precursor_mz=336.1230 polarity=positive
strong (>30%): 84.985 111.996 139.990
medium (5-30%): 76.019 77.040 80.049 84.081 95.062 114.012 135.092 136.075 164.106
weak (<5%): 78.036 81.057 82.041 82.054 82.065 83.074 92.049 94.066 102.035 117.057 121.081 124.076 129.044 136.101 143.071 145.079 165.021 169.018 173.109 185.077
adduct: [M+H]+
candidate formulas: C15H18ClN5O2 (+2.4 ppm), C10H23F2N3O3S2 (+2.5 ppm), C7H23Cl2N9S (-5.1 ppm), C12H21F4NO3S (-6.3 ppm), C16H21N3OS2 (+9.3 ppm); 68 CHNOPSFCl formulas within 10 ppm
formula: C15H18ClN5O2
rdbe: 9
name: 3-chloro-4-{2-[3-(methoxymethyl)-1H-1,2,4-triazol-5-yl]piperidine-1-carbonyl}pyridine
smiles: C(=O)(c1ccncc1Cl)N1CCCCC1c1nc(COC)n[nH]1
instrument: Bruker timsTOF Pro 2
collision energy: 60 eV
ccs: 175.8
